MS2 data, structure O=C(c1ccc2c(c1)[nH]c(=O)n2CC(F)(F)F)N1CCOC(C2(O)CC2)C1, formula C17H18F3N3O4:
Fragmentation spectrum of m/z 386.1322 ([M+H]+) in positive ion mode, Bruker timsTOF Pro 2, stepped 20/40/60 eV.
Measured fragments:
243.0386 <100>; 215.0437 <22>; 187.0488 <8>; 386.1332 <7>;
165.0467 <5>; 167.0426 <3>
